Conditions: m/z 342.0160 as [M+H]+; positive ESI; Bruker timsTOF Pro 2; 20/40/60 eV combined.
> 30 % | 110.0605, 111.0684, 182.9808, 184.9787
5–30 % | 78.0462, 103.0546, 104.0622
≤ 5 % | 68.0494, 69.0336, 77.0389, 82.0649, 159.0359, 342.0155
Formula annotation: C14H16BrNO2S. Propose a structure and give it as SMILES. Cc1cc(Br)ccc1CS(=O)Cc1nc(C)c(C)o1.
